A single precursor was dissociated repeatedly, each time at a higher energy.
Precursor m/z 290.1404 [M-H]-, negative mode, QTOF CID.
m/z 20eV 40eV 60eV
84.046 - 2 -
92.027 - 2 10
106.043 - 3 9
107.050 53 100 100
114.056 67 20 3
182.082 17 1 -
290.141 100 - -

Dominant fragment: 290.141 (C16H20NO4-) at low energy, 107.050 (C7H7O-) at high energy.
FRAGMENTS: 182.082 C9H12NO3-, 114.056 C5H8NO2-, 107.050 C7H7O-, 92.027 C6H4O-
FORMULA: C16H21NO4
SMILES: Cc1cccc(OCCCC(=O)N2CCC(C(=O)O)C2)c1
